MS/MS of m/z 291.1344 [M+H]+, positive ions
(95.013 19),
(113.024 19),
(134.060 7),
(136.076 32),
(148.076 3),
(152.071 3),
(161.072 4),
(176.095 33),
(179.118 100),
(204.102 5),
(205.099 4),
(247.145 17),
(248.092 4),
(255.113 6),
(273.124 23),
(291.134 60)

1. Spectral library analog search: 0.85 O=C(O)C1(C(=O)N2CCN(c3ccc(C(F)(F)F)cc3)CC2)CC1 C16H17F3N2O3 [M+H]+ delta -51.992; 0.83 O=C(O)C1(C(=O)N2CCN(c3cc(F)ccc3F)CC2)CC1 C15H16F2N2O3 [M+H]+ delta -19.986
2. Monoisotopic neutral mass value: 290.1267
3. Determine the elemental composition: C15H18N2O4
4. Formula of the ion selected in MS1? C15H19N2O4+
5. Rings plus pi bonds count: 8
6. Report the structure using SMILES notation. O=C(O)C1(C(=O)N2CCN(c3cccc(O)c3)CC2)CC1
7. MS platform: Bruker timsTOF Pro 2
8. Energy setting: 20/40/60 eV combined
9. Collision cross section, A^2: 165.1
